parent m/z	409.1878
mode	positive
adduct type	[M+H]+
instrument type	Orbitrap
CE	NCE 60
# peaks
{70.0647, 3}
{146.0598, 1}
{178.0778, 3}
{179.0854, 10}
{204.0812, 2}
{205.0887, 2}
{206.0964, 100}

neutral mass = 408.1798
formula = C22H24N4O4
smiles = NC(=O)NCCCC(NC(=O)Cn1c(-c2ccccc2)cc2ccccc21)C(=O)O
name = EiM08-07336
